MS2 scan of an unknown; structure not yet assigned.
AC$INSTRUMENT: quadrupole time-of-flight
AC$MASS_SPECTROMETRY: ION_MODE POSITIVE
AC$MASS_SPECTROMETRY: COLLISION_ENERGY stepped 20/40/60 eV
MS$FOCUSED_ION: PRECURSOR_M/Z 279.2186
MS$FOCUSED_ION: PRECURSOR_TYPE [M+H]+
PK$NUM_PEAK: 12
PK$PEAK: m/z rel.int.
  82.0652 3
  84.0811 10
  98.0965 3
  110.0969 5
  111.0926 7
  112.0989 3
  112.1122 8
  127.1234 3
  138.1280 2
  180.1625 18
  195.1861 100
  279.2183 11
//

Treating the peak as [M+H]+ leaves a neutral of 279.2186 - 1.0073 = 278.2113 Da.
Within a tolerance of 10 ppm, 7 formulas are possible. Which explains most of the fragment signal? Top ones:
C12H27FN4O2 -1.7 ppm, 15%
C15H26N4O +2.4 ppm, 94%
C8H23FN10 +7.9 ppm, 31%
Peak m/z 195.1861 is consistent with C12H23N2+, a subformula of C15H26N4O but not of C8H23FN10.
Highest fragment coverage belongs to C15H26N4O, which deviates by +2.4 ppm and has RDBE 5.
Sub-formulas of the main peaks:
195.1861 C12H23N2+, loss of C3H4N2O
180.1625 C11H20N2+, loss of C4H7N2O
112.1122 C7H14N+, loss of C8H13N3O
111.0926 C6H11N2+, loss of C9H16N2O
84.0811 C5H10N+, loss of C10H17N3O
Putative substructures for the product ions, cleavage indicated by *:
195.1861 *C(C)N1CCN(C2CCCC2)C(C)C1
84.0811 *N(*)C1CCCC1
Pretty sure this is Cc1nnc(C(C)N2CCN(C3CCCC3)C(C)C2)o1 - formula checks out as C15H26N4O.
